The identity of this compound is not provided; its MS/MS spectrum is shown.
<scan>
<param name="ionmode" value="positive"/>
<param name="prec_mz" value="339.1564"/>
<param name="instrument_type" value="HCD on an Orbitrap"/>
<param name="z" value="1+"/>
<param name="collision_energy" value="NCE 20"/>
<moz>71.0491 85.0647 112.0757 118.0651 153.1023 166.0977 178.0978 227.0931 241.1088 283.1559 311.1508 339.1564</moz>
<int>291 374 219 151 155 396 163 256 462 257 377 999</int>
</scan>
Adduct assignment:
[M+H]+
Which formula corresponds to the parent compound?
C17H18N6O2
Structural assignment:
O=C(Nc1cnn(CC2CCCO2)c1)c1cn(-c2ccccc2)nn1
